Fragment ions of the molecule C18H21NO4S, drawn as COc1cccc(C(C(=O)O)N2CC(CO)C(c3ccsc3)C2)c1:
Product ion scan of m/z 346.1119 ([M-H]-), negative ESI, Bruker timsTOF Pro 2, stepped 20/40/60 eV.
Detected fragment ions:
above 30% of base peak at m/z 272.1122.
5-30% at m/z 107.0502 224.1086 270.0968.
below 5% at m/z 106.0427 148.0225 150.0379 222.0925 254.0651.
CCS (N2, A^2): 266.2
